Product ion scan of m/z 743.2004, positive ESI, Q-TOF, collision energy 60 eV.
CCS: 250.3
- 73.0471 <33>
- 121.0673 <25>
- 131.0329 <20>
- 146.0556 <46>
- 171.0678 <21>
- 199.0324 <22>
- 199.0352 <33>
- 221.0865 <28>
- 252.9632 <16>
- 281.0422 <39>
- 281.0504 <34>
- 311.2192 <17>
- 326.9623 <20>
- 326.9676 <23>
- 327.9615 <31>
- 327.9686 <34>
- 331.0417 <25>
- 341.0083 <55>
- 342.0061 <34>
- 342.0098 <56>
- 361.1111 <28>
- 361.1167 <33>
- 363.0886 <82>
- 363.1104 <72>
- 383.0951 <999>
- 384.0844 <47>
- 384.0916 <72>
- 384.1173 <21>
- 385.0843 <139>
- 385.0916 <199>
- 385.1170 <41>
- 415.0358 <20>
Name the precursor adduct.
[2M+Na]+
Candidate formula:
C16H19ClF2N2O3
Q: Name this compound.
rac-N-[(2R,3S)-2-(4-chloro-3-fluorophenyl)oxolan-3-yl]-3-fluoro-3-(hydroxymethyl)pyrrolidine-1-carboxamide
Proposed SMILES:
O=C(NC1CCOC1c1ccc(Cl)c(F)c1)N1CCC(F)(CO)C1
